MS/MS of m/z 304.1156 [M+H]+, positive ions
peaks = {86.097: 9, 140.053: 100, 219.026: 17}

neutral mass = 303.1075
formula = C12H21N3O2S2
smiles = Cc1csc(C(C)(C)NS(=O)(=O)N2CCCC2C)n1
instrument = Bruker timsTOF Pro 2
collision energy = 20 eV
ccs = 165.8
